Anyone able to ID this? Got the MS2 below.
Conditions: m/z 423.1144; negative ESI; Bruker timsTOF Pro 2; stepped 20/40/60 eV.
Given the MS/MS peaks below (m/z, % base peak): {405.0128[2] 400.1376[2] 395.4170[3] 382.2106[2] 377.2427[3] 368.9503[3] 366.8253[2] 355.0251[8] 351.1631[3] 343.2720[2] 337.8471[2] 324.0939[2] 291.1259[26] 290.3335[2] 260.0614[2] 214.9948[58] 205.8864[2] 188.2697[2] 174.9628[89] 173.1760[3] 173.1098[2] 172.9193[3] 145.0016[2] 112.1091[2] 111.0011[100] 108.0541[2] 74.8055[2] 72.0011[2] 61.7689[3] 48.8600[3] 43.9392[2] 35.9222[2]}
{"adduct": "[M-H]-", "formula": "C20H25ClN2O4S", "smiles": "O=C1CC(NC(=O)C2(S(=O)(=O)c3ccc(Cl)cc3)CC2)CN1C1CCCCC1"}
